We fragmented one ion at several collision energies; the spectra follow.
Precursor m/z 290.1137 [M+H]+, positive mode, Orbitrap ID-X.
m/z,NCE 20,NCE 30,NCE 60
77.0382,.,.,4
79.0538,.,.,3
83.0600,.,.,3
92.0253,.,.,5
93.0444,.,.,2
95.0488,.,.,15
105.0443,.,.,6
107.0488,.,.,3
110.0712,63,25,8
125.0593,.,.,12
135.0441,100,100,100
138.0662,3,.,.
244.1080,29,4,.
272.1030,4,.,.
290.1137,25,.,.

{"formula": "C14H15N3O4", "smiles": "COc1ccc(C(=O)NC(Cc2cnc[nH]2)C(=O)O)cc1", "name": "3-(1H-imidazol-4-yl)-2-[(4-methoxyphenyl)formamido]propanoic acid"}
